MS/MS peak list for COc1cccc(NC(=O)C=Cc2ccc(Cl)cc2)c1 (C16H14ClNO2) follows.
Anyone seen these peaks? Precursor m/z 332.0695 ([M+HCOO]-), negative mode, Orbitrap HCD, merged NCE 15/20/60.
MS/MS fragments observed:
W (0-5%) at m/z 41.9981, 107.0372, 122.0606.
M (5-30%) at m/z 44.9977, 134.0243, 270.0316.
S (30-100%) at m/z 286.0629.
